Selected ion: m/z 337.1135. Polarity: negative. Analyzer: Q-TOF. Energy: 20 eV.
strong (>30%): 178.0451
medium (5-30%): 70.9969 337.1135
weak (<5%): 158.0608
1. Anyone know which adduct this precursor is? [M-H]-
2. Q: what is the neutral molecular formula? C18H18N4OS
3. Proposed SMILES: Cc1nc(-c2cnn(C)c2)sc1C(=O)NC1(c2ccccc2)CC1
